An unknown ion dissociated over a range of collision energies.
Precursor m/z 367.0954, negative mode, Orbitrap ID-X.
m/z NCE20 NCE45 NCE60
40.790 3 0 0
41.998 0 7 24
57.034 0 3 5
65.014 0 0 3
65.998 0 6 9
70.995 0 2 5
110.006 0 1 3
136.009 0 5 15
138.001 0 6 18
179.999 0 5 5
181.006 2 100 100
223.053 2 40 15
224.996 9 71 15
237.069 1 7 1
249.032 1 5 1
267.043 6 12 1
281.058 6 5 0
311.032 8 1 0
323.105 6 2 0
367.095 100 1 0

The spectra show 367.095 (C16H19N2O6S-) as the strongest signal at low energy, with 181.006 (C7H5N2O2S-) taking its place at high energy.
Adduct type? [M-H]-
Which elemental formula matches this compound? C16H20N2O6S
Structure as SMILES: Cc1c(C(=O)O)sc2[nH]c(=O)n(C(C)(C)C(=O)OC(C)(C)C)c(=O)c12
